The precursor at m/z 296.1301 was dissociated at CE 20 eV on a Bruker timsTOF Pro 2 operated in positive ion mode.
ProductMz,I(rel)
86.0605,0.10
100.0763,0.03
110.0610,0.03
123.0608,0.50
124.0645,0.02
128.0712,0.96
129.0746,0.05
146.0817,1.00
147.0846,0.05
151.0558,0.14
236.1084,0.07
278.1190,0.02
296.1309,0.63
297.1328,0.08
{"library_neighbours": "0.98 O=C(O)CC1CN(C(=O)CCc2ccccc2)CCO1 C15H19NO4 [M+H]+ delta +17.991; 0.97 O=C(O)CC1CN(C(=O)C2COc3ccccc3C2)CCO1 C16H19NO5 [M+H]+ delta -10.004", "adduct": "[M+H]+", "formula": "C15H18FNO4", "precursor_ion": "C15H19FNO4+", "fragments": "146.0817 C6H12NO3+, 128.0712 C6H10NO2+, 123.0608 C8H8F+", "diagnostic_ions": "100.0763 = methylene-morpholinium", "smiles": "O=C(O)CC1CN(C(=O)CCc2ccccc2F)CCO1"}
